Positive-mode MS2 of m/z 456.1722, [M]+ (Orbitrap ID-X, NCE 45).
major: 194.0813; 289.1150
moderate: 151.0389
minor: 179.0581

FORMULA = C28H27NO3P+
PRECURSOR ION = C28H27NO3P+
SMILES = COc1cc(C(=O)NCC[P+](c2ccccc2)(c2ccccc2)c2ccccc2)ccc1O
